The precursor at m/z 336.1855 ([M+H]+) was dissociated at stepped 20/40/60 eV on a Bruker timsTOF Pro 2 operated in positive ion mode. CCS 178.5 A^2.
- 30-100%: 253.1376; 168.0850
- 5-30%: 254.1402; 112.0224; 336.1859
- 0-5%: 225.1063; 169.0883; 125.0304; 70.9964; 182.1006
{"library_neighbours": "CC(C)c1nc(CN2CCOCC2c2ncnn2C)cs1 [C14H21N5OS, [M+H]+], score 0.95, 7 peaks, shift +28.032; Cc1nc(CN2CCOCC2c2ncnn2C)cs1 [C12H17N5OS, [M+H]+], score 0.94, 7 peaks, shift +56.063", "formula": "C16H25N5OS", "smiles": "CC(C)CCc1nc(CN2CCOCC2c2ncnn2C)cs1"}
